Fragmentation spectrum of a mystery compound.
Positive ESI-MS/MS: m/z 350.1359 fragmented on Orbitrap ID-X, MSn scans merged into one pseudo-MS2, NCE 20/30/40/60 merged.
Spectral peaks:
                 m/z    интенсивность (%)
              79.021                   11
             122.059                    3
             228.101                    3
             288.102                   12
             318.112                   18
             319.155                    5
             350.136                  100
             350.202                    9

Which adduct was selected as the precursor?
[M+Na]+
Molecular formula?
C19H21NO4
Compute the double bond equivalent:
10
Functional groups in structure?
amide, methoxy, benzene ring
Resolved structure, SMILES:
COc1cccc(C(=O)NCC2Cc3ccccc3CO2)c1OC
Known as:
N-(isochroman-3-ylmethyl)-2,3-dimethoxybenzamide
